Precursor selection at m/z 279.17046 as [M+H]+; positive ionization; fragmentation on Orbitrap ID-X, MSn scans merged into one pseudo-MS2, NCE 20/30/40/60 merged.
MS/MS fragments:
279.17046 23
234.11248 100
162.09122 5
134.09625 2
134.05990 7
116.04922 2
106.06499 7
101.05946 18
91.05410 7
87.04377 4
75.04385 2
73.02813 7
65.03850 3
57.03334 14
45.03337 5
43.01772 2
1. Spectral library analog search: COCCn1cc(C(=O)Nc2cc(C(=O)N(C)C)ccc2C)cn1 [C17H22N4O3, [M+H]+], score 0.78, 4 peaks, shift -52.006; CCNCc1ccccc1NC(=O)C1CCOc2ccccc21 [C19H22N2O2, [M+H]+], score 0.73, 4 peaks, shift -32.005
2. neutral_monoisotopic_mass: 278.1630
3. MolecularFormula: C15H22N2O3
4. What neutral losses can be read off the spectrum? C2H7N (dimethylamine or ethylamine) to 234.11248
5. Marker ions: 91.05410 = benzyl/tropylium
6. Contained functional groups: amide, secondary amine, benzene ring
7. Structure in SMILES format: CCNCc1ccccc1NC(=O)C1OCCOC1C
